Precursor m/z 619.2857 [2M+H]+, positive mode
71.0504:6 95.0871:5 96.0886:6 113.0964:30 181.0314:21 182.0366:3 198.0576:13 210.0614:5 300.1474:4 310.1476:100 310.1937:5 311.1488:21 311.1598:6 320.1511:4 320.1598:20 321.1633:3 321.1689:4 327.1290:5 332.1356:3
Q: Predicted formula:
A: C16H23NO3S
Q: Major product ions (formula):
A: 310.1476 C16H24NO3S+, 181.0314 C9H9O2S+, 113.0964 C7H13O+
Q: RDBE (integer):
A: 6
Q: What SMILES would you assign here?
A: S(=O)(=O)(NC(C)C1CCCOC1)c1ccc2c(c1)CCC2
Q: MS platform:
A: Bruker timsTOF Pro 2
Q: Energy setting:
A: stepped 20/40/60 eV
Q: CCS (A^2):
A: 240.0
